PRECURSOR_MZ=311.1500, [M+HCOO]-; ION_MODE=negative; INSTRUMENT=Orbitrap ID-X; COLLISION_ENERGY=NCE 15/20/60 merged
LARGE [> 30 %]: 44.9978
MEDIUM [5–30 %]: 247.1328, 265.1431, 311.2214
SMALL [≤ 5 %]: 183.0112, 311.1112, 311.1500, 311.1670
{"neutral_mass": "266.1518", "formula": "C15H22O4", "fragments": "265.1431 C15H21O4-, 247.1328 C15H19O3-, 44.9978 CHO2-", "rdbe": "5", "np_class": "Terpenoids; Sesquiterpenoids", "groups": "lactone, alcohol", "smiles": "CC1=C2CC3C(CCC3(C)O)C(C)(O)CC2OC1=O", "name": "Zedoalactone c", "main_genus": "Curcuma"}
